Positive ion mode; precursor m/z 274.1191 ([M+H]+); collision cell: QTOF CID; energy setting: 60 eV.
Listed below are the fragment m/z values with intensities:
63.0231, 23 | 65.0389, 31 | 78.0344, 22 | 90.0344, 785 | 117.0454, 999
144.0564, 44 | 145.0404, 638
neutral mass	273.1113
precursor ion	C14H16N3O3+
fragments	145.0404 C8H5N2O+, 144.0564 C8H6N3+, 117.0454 C7H5N2+, 90.0344 C6H4N+, 65.0389 C5H5+
formula	C14H15N3O3
groups	carboxylic acid, amide, pyridine, imidazole
smiles	O=C(NC1(C(=O)O)CCCC1)c1cn2ccccc2n1
